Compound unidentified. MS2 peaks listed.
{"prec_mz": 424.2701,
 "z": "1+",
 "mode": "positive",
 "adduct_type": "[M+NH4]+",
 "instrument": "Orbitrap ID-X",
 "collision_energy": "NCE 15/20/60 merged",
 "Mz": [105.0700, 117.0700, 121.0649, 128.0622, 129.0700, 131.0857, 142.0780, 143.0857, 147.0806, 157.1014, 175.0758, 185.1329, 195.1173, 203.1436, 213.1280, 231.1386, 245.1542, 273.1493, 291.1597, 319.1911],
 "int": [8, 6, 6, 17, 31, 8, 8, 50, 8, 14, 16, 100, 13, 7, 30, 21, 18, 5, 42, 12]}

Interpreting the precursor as [M+NH4]+ gives M = 424.2701 - 18.0338, i.e. 406.2363 Da.
28 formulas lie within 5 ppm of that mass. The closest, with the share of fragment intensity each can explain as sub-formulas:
C24H30N4O2 -1.5 ppm, 86%
C23H34O6 +1.8 ppm, 88%
C17H27FN10O +2.3 ppm, 86%
Parsimony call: C23H34O6 (+1.8 ppm, RDBE 7) beats C24H30N4O2, which covers the fragments equally but needs more heteroatom kinds.
So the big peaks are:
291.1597 C17H23O4+, loss of C6H15NO2
245.1542 C16H21O2+, loss of C7H17NO4
231.1386 C15H19O2+, loss of C8H19NO4
213.1280 C15H17O+, loss of C8H21NO5
185.1329 C14H17+, loss of C9H21NO6
143.0857 C11H11+, loss of C12H27NO6
129.0700 C10H9+, loss of C13H29NO6
Conclusion: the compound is C=C1C(=O)OC2CC(C)=C(C(C)CCCOC(C)=O)C(OC(=O)CC(C)CC)C12, formula C23H34O6.
